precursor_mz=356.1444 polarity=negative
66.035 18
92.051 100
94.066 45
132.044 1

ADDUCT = [M-H]-
NEUTRAL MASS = 357.1511
CANDIDATE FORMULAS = C19H23N3O2S (+1.6 ppm), C17H28NO3PS (-3.0 ppm), C18H28ClNO2S (-3.5 ppm); 67 CHNOPSFCl formulas within 10 ppm
FORMULA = C19H23N3O2S
FRAGMENTS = 94.066 C6H8N-, 92.051 C6H6N-, 66.035 C4H4N-
SMILES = Cc1c(NC(=O)C2(C#N)CCCC2)cccc1C(=O)N1CCSCC1
INSTRUMENT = Bruker timsTOF Pro 2
COLLISION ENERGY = 60 eV
CCS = 191.1
